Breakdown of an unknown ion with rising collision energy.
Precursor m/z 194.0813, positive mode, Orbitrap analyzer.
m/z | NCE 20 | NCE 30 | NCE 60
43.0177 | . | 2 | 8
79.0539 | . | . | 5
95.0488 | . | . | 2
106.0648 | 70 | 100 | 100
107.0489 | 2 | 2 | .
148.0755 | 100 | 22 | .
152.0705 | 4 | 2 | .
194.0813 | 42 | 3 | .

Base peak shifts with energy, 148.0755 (C9H10NO+) first, then 106.0648 (C7H8N+) at the top of the ramp.
Question: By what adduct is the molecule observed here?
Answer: [M+H]+
Question: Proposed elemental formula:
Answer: C10H11NO3
Question: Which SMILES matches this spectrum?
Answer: c1(NC(C)=O)ccc(CC(=O)O)cc1
Question: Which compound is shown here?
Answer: actarit
